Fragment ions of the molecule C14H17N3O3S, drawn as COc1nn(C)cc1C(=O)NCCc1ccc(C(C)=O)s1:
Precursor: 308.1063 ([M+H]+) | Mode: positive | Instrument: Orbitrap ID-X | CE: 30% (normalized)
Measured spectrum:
mz         Height (%) assignment
139.0500   100        C6H7N2O2+
153.0367   70         C8H9OS+
156.0766   49         C6H10N3O2+
108.0441   37
43.0177    5          C2H3O+
113.0709   3          C5H9N2O+
266.0968   3
173.0382   2
